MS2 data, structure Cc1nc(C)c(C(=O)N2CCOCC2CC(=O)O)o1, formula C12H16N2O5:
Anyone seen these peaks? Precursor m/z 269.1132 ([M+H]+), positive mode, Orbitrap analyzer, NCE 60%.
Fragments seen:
mass/charge, rel_int, Ion
42.034, 12, C2H4N+
58.065, 20, C3H8N+
68.050, 94, C4H6N+
84.045, 12, C4H6NO+
86.060, 36, C4H8NO+
96.045, 100, C5H6NO+
124.040, 27, C6H6NO2+
130.050, 13, C5H8NO3+
